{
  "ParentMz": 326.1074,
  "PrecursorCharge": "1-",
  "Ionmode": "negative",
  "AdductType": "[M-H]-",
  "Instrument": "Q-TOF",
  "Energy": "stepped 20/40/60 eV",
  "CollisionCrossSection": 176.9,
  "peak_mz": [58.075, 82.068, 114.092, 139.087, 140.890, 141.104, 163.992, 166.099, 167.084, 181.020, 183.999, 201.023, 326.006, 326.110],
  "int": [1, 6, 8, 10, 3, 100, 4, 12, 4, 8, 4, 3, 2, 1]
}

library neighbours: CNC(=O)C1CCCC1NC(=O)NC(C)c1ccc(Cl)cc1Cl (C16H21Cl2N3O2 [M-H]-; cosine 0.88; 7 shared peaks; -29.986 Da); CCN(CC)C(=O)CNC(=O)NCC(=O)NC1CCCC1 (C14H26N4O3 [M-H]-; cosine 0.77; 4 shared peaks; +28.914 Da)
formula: C15H19ClFN3O2
smiles: CNC(=O)C1CCCC1NC(=O)NCc1ccc(Cl)cc1F
